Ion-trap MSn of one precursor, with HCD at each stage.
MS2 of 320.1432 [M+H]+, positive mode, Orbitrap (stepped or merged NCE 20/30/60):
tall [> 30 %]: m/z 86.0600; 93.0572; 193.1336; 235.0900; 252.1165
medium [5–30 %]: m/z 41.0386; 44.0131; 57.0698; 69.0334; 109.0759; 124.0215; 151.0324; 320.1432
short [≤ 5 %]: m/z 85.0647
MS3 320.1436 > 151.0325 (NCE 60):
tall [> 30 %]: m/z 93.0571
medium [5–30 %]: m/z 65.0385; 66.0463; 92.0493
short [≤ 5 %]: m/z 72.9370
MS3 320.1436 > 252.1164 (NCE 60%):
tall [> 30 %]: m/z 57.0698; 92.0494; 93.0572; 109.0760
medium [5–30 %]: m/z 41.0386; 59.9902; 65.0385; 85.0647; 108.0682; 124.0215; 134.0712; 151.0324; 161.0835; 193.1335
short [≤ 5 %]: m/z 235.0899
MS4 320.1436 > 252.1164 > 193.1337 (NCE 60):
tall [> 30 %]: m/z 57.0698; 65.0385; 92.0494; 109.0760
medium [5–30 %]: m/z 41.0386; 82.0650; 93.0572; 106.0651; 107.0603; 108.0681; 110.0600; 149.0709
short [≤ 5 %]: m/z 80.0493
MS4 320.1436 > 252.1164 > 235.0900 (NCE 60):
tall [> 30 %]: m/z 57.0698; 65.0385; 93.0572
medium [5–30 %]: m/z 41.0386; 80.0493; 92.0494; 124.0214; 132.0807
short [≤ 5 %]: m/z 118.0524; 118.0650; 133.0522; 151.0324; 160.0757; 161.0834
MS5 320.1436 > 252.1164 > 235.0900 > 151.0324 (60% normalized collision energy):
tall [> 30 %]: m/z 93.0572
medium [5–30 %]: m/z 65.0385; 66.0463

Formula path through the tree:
C16H22N3O2S+ -(C9H15NO2)-> C7H7N2S+
C16H22N3O2S+ -(C4H4O)-> C12H18N3OS+ -(CHNS)-> C11H17N2O+
C16H22N3O2S+ -(C4H4O)-> C12H18N3OS+ -(H3N)-> C12H15N2OS+ -(C5H8O)-> C7H7N2S+
{"formula": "C16H21N3O2S", "smiles": "CC(C)CC(=O)Nc1ccc(NC(=S)NC(=O)C2CC2)cc1"}
